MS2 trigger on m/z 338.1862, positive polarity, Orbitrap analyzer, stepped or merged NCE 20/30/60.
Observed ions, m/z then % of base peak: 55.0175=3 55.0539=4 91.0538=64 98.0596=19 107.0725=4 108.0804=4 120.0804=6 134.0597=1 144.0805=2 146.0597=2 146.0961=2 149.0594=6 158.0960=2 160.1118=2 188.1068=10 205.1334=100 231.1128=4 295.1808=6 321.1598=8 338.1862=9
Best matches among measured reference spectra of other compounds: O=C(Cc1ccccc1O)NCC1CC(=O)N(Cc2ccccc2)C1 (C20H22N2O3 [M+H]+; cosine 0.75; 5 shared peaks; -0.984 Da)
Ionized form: [M+H]+
Candidate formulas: C12H24F5N3O2 (+0.2 ppm), C20H23N3O2 (-0.3 ppm), C12H27N5O4S (+1.6 ppm), C13H23N9S (-2.3 ppm), C17H24FN3O3 (-3.7 ppm); 14 CHNOPSFCl formulas within 5 ppm
Identify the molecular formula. C20H23N3O2
Fragment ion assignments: 205.1334 C12H17N2O+; 98.0596 C5H8NO+; 91.0538 C7H7+
Characteristic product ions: 91.0538 = benzyl/tropylium
What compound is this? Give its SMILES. Cc1ccc(N2CC(CNC(=O)NCc3ccccc3)CC2=O)cc1
